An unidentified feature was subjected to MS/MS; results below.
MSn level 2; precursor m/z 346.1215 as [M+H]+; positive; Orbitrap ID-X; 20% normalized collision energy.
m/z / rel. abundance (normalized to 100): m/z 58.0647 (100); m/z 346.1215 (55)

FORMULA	C17H19N3O3S
SMILES	S(=O)(=O)(Nc1ccc2onc(CN(C)C)c2c1)c1ccc(C)cc1
